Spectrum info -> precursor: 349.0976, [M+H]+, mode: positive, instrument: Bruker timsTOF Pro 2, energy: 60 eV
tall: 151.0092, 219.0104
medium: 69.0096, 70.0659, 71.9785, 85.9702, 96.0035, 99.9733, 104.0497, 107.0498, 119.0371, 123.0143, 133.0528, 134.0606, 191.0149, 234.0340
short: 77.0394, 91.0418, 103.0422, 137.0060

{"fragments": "234.0340 C10H8N3O2S+; 151.0092 C5H3N4S+; 107.0498 C7H7O+; 70.0659 C4H8N+; 69.0096 C2HN2O+", "formula": "C15H16N4O4S", "rdbe": "10", "groups": "carboxylic acid; methoxy; urea; benzene ring; pyrrolidine", "smiles": "O=C(Nc1nnc(-c2ccccc2OC)s1)N1CCC(C(=O)O)C1"}
